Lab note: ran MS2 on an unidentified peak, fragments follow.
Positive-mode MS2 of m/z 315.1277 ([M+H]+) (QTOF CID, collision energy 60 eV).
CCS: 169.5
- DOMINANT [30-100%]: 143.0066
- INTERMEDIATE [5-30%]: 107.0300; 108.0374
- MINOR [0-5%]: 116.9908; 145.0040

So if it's [M+H]+, the molecule itself is 315.1277 - 1.0073 = 314.1204 Da.
Mass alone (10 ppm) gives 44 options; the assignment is C15H20ClFN2O2, error +2.2 ppm, RDBE 6.
Observed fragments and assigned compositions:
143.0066 C7H5ClF+, loss of C8H16N2O2
108.0374 C7H5F+, loss of C8H16ClN2O2
107.0300 C7H4F+, loss of C8H17ClN2O2
Annotated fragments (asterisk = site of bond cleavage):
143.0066 *Cc1cccc(Cl)c1F
108.0374 *Cc1cccc(*)c1F
107.0300 *Cc1cccc(*)c1F
The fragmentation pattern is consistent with CNC(=O)C1(COC)CCCN1Cc1cccc(Cl)c1F, formula C15H20ClFN2O2.
